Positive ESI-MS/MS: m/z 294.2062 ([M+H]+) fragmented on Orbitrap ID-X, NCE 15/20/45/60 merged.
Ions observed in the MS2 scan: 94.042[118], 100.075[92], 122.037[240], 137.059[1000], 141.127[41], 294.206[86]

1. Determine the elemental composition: C17H27NO3
2. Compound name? Nonivamide
3. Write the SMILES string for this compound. CCCCCCCCC(=O)NCc1ccc(O)c(OC)c1
4. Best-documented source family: Solanaceae
